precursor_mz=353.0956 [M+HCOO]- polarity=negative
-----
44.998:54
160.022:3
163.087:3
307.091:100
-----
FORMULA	C18H16N2OS
PRECURSOR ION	C19H17N2O3S-
SMILES	CC(NC(=O)c1ccc(-c2cccs2)nc1)c1ccccc1
NAME	N-(1-PHENYLETHYL)-6-(THIOPHEN-2-YL)PYRIDINE-3-CARBOXAMIDE
INSTRUMENT	Orbitrap ID-X
COLLISION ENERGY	NCE 20
